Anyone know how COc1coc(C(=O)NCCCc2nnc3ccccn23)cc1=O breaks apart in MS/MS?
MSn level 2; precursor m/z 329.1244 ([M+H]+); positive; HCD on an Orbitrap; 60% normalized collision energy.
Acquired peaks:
160.0867:999[C9H10N3+] 93.0446:276 203.0926:250[C10H11N4O+] 127.0388:108[C6H7O3+] 132.0555:105[C7H6N3+] 146.0712:69[C8H8N3+] 133.0633:49[C7H7N3+] 111.0552:33 112.0154:32[C5H4O3+] 120.0555:32[C6H6N3+] 94.0525:31
